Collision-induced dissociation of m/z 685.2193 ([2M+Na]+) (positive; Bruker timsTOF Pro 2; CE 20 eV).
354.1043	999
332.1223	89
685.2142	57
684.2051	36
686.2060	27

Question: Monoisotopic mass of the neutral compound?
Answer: 331.1144
Question: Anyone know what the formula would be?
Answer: C14H16F3N3O3
Question: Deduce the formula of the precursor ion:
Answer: C28H32F6N6NaO6+
Question: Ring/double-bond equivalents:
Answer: 7
